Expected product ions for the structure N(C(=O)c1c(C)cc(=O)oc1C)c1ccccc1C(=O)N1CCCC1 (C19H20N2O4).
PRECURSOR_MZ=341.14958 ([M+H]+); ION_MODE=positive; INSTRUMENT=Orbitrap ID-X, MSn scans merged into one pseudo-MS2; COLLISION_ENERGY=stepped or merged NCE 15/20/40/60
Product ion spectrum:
                  M/Z  Relative intensity %                   ion
             43.01789                    16
             53.03857                    14                 C4H5+
             72.08059                   100               C4H10N+
             90.03371                    11                C6H4N+
            109.02825                    30               C6H5O2+
            120.04430                    13               C7H6NO+
            123.04390                    14               C7H7O2+
            146.02350                    19              C8H4NO2+
            151.03887                    36               C8H7O3+
            200.07059                    21            C12H10NO2+
            228.06557                    37            C13H10NO3+
            270.07620                    49            C15H12NO4+
